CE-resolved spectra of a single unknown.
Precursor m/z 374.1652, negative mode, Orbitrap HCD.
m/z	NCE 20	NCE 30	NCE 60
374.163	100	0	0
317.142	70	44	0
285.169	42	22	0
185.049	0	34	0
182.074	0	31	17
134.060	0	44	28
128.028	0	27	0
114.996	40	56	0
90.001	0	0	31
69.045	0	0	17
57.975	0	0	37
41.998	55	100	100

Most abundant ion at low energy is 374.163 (C18H24N5O2S-); at high energy it is 41.998 (CNO-).
ADDUCT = [M-H]-
FRAGMENTS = 317.142 C16H21N4OS-; 285.169 C16H21N4O-; 185.049 C6H9N4OS-; 128.028 C4H6N3S-; 41.998 CNO-
FORMULA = C18H25N5O2S
SMILES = c1ccc(C(=O)NC(c2nnc(SCC(N)=O)n2CC)C(C)C)cc1C
